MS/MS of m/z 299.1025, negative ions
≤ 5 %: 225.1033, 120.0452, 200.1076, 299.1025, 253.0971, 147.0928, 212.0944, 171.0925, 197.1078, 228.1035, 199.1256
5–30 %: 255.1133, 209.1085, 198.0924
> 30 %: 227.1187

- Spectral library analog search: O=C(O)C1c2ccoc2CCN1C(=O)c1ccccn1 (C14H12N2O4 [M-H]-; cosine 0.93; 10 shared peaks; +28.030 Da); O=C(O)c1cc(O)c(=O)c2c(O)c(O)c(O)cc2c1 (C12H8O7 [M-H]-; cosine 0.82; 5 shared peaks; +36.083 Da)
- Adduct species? [M-H]-
- What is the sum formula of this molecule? C16H16N2O4
- Annotation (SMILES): C1Cc2occc2C(C(=O)O)N1C(=O)c1cc(C)c(C)cn1
- Instrument: Bruker timsTOF Pro 2
- CE: 20 eV
- Collision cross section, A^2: 173.4
